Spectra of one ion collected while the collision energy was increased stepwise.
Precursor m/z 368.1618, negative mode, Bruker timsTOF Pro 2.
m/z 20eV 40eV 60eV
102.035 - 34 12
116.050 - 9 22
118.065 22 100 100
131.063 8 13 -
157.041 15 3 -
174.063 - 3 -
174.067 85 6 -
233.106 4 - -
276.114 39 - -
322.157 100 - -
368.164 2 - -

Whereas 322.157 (C19H20N3O2-) is the most intense fragment under gentle conditions, 118.065 (C8H8N-) prevails under harsh ones.
Q: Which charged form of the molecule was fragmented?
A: [M+HCOO]-
Q: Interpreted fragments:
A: 322.157 C19H20N3O2-, 276.114 C17H14N3O-, 174.067 C9H8N3O-, 157.041 C9H5N2O-, 131.063 C8H7N2-, 118.065 C8H8N-, 116.050 C8H6N-, 102.035 C7H4N-
Q: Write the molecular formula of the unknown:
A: C19H21N3O2
Q: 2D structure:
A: CCOC(CNC(=O)NCc1cccc(C#N)c1)c1ccccc1
